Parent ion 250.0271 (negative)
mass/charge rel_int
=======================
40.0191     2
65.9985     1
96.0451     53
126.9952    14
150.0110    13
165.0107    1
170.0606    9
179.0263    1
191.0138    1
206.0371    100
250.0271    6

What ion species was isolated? [M-H]-. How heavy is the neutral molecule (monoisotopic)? 251.0349. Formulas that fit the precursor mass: C7H11Cl2N5O (+1.2 ppm), C8H8F3N3OS (+1.4 ppm), C11H10NO4P (-1.5 ppm), C6H11ClN5O2P (+1.9 ppm), C12H10ClNO3 (-2.2 ppm); 11 CHNOPSFCl formulas within 5 ppm. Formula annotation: C12H10ClNO3. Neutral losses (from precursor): CO2 (carbon dioxide) to 206.0371. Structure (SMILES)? c1(C(=O)O)c(-c2ccccc2Cl)noc1CC. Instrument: Orbitrap ID-X. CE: NCE 15/20/60 merged.
